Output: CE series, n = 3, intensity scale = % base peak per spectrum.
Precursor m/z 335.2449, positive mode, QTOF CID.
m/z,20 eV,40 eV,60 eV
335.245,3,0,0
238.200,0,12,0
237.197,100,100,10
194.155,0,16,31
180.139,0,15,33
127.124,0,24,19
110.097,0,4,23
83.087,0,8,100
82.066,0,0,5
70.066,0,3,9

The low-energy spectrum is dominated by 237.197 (C14H25N2O+), the high-energy spectrum by 83.087 (C6H11+).
Adduct: [M+H]+
Fragments: 237.197 C14H25N2O+; 194.155 C12H20NO+; 180.139 C11H18NO+; 127.124 C7H15N2+; 110.097 C7H12N+; 83.087 C6H11+
Formula: C18H30N4O2
Smiles: CCc1nnc(C(C)N2CCC(NC(=O)C3CCCCC3)CC2)o1
Name: N-{1-[1-(5-ethyl-1,3,4-oxadiazol-2-yl)ethyl]piperidin-4-yl}cyclohexanecarboxamide
